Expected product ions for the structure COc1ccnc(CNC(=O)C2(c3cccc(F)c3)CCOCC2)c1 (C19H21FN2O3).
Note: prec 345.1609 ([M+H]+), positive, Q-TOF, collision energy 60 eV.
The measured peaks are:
83.0299 4
101.0388 5 C8H5+
103.0544 10 C8H7+
109.0451 100 C7H6F+
115.0543 5 C9H7+
121.0451 15 C8H6F+
122.0604 14 C7H8NO+
123.0613 11 C8H8F+
128.0623 3 C10H8+
129.0703 7 C10H9+
133.0451 8 C9H6F+
134.0531 11 C9H7F+
135.0608 12 C9H8F+
146.0530 24 C10H7F+
149.0765 27 C10H10F+
161.0767 5 C11H10F+
